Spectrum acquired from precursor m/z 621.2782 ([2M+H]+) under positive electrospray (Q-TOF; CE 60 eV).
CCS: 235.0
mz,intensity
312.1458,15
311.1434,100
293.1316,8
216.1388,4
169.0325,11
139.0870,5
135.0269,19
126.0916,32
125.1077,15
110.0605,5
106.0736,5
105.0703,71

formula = C15H22N2O3S
smiles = CCc1ccccc1S(=O)(=O)NCC1CCN(C)C(=O)C1
